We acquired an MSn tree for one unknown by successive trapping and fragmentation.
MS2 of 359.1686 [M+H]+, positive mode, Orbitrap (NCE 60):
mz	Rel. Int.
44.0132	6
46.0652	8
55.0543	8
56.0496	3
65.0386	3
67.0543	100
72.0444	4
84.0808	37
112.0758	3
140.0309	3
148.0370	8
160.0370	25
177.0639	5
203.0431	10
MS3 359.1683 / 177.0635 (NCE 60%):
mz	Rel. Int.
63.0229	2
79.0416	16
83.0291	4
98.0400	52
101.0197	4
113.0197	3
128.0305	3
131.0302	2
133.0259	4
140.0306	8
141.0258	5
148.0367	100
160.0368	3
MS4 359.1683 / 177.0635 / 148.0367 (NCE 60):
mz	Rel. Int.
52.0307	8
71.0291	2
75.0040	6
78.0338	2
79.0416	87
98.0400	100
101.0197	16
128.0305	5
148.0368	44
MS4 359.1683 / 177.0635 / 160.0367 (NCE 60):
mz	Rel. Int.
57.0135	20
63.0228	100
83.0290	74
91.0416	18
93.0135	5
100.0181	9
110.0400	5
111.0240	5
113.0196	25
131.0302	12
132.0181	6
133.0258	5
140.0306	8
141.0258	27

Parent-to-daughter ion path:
C16H22F3N4O2+, minus C9H14N2O2 gives C7H8F3N2+, minus CH3N gives C6H5F3N+
C16H22F3N4O2+, minus C9H14N2O2 gives C7H8F3N2+, minus H3N gives C7H5F3N+
Formula: C16H21F3N4O2
Smiles: CCNC(=O)C1(CNC(=O)NCc2cnccc2C(F)(F)F)CCC1
Name: N-ethyl-1-{[({[4-(trifluoromethyl)pyridin-3-yl]methyl}carbamoyl)amino]methyl}cyclobutane-1-carboxamide
